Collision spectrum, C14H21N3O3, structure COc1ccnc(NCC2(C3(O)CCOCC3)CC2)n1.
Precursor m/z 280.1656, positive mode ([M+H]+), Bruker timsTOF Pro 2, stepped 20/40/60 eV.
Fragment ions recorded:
#Product m/z,Relative (%),Ion
77.0383,8,C6H5+
91.0547,10,C7H7+
109.0398,29,C5H5N2O+
126.0664,25,C5H8N3O+
137.0963,13,C9H13O+
138.0665,25,C6H8N3O+
164.0819,33,C8H10N3O+
262.1554,100,C14H20N3O2+
